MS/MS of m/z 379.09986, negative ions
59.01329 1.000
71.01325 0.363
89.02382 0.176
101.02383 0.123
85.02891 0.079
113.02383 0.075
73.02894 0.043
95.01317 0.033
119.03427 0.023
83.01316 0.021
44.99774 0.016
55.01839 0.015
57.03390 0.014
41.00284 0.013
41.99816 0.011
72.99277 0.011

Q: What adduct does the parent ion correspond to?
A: [M+Cl]-
Q: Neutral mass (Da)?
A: 344.1319
Q: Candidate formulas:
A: C11H19F3N4O5 (-0.9 ppm), C9H24N6O4S2 (+1.2 ppm), C12H20F4N4OS (+3.1 ppm), C12H24O11 (-4.1 ppm); 34 CHNOPSFCl formulas within 5 ppm
Q: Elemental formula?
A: C12H24O11
Q: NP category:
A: Carbohydrates / Saccharides / Disaccharides
Q: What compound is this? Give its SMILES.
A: OC1C(OC(C(O)CO)C(O)C(O)CO)OC(CO)C(O)C1O
Q: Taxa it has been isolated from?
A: Helianthus annuus
Q: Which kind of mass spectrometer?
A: Orbitrap ID-X
Q: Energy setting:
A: NCE 60
